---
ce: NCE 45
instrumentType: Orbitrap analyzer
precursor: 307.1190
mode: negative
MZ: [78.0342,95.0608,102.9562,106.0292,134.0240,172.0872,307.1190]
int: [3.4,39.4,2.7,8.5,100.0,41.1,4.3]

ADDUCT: [M-H]-
NEUTRAL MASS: 308.1273
CANDIDATE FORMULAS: C9H20N6O4S (-1.3 ppm), C9H17F5N4O2 (-2.9 ppm), C17H16N4O2 (-3.4 ppm); 18 CHNOPSFCl formulas within 5 ppm
FORMULA: C17H16N4O2
NAME: 6-(3,5-DIMETHYL-1H-PYRAZOL-1-YL)-N-(4-HYDROXYPHENYL)PYRIDINE-3-CARBOXAMIDE
SMILES: Cc1cc(C)n(-c2ccc(C(=O)Nc3ccc(O)cc3)cn2)n1
